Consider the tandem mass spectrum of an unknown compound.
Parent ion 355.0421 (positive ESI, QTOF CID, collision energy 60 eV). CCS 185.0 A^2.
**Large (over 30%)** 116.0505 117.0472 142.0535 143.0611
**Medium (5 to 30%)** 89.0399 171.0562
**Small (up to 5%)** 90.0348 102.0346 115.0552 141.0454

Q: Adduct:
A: [M+H]+
Q: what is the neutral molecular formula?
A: C17H11ClN4OS
Q: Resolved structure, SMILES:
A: O=C(Nc1nc2ccc(Cl)cc2s1)c1cccc(-n2cccn2)c1
